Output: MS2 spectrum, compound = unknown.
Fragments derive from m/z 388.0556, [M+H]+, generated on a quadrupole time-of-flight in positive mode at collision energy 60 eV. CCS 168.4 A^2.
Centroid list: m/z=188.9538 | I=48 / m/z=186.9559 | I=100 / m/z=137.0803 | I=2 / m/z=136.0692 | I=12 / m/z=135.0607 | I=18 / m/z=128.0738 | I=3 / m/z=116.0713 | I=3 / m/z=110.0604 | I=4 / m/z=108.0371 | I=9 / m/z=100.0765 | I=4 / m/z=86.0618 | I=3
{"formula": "C16H19BrFNO4", "groups": "carboxylic acid, amide, benzene ring, morpholine, aryl fluoride, aryl bromide", "name": "2-{4-[3-(3-bromo-4-fluorophenyl)-2-methylpropanoyl]morpholin-2-yl}acetic acid", "smiles": "CC(Cc1ccc(F)c(Br)c1)C(=O)N1CCOC(CC(=O)O)C1"}
